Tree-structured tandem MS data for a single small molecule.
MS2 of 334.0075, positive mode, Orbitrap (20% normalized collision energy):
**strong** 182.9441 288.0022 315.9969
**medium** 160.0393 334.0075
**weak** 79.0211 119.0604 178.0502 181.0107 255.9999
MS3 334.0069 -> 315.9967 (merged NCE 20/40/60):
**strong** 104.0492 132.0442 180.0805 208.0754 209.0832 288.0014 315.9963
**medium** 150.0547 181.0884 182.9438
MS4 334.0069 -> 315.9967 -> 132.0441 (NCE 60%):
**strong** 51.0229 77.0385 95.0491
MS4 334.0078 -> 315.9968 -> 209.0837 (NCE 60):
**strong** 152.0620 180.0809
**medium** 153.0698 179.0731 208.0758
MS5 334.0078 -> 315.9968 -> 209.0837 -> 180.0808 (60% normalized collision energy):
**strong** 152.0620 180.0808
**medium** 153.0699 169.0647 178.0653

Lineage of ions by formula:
C15H13BrNO3+ -(H2O)-> C15H11BrNO2+ -(C7H5BrO)-> C8H6NO+
C15H13BrNO3+ -(H2O)-> C15H11BrNO2+ -(CBrO)-> C14H11NO+ -(CHO)-> C13H10N+
How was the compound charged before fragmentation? [M+H]+
Composition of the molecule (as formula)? C15H12BrNO3
Tentative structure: Nc1c(CC(=O)O)cccc1C(=O)c1ccc(Br)cc1
Exam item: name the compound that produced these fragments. Bromfenac
